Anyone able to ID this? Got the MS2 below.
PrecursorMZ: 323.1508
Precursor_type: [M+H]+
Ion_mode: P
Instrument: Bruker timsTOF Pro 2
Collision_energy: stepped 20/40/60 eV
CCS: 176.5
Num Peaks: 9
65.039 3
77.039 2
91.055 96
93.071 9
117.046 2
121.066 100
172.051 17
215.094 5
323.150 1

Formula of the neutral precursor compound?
C18H18N4O2
2D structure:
COc1ccccc1CN(C)C(=O)c1cnn(-c2ccccc2)n1
